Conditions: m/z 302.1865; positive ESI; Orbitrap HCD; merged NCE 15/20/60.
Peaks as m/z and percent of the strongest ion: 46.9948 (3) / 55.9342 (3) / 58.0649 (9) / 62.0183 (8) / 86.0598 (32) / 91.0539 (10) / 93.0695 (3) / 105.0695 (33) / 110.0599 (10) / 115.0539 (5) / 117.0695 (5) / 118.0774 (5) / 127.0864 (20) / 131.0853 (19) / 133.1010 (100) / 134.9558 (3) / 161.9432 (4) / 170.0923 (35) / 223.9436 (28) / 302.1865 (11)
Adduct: [M+H]+
Formula: C17H23N3O2
Fragments: 170.0923 C7H12N3O2+; 133.1010 C10H13+; 131.0853 C10H11+; 127.0864 C6H11N2O+; 118.0774 C9H10+; 110.0599 C6H8NO+; 105.0695 C8H9+; 91.0539 C7H7+
Diagnostic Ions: 91.0539 = benzyl/tropylium
Smiles: CCc1onc(C)c1NC(=O)NC(C)c1cc(C)cc(C)c1
